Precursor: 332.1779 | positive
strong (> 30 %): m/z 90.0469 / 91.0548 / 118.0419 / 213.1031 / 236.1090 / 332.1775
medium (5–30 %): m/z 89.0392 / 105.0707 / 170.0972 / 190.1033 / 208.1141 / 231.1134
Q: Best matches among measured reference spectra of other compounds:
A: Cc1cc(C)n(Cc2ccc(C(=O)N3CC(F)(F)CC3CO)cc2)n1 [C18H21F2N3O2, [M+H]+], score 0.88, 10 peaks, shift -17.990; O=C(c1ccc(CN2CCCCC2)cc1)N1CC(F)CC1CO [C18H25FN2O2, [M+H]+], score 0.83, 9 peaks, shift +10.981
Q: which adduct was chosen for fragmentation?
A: [M+H]+
Q: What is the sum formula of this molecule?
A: C18H22FN3O2
Q: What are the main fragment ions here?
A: 236.1090 C13H15FNO2+; 208.1141 C12H15FNO+; 190.1033 C12H13FN+; 105.0707 C5H10FO+; 91.0548 C7H7+
Q: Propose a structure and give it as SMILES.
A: Cc1cc(C)n(Cc2ccc(C(=O)N3CC(F)CC3CO)cc2)n1
Q: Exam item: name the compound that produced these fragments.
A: [(2S,4S)-1-{4-[(3,5-dimethyl-1H-pyrazol-1-yl)methyl]benzoyl}-4-fluoropyrrolidin-2-yl]methanol
Q: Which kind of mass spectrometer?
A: Bruker timsTOF Pro 2
Q: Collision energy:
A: stepped 20/40/60 eV
